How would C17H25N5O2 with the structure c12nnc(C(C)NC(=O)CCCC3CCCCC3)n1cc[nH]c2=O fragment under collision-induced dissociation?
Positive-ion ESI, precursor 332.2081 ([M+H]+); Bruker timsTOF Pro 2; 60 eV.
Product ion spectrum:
peaks = [(137.046, 100, "C5H5N4O+"), (82.041, 27), (110.036, 6), (93.070, 6, "C7H9+"), (79.055, 4, "C6H7+"), (77.039, 3, "C6H5+"), (91.055, 3, "C7H7+"), (107.086, 2, "C8H11+")]
CCS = 186.9
